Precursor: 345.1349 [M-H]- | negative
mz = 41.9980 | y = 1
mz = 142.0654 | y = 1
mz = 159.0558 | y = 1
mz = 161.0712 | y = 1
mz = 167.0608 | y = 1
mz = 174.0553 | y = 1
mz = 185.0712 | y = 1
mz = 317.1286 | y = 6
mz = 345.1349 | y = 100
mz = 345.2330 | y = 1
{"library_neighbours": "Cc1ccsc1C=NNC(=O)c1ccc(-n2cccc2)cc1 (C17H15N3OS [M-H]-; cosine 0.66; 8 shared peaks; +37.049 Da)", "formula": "C20H18N4O2", "precursor_ion": "C20H17N4O2-", "rdbe": "14", "smiles": "CC(=O)Nc1ccc(C=NNC(=O)c2cc3ccccc3nc2C)cc1", "instrument": "Orbitrap ID-X", "collision_energy": "NCE 20%"}
